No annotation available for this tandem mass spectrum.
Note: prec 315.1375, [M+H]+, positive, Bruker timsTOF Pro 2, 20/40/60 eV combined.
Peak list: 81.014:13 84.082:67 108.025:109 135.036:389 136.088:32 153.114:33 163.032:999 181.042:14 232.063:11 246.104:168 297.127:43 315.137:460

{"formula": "C15H15FN6O", "smiles": "O=C(c1cc(F)cc2[nH]cnc12)N1CCCCC1c1nc[nH]n1"}
